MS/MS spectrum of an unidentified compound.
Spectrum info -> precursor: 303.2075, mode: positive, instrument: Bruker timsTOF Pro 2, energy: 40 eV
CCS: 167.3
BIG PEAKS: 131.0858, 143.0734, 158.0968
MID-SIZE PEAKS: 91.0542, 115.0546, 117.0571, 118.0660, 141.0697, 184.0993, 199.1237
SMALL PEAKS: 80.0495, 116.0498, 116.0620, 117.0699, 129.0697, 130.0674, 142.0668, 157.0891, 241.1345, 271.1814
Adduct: [M+H]+
Formula: C18H26N2O2
Smiles: COCC1CC(OC)CN1Cc1ccccc1C(C)(C)C#N
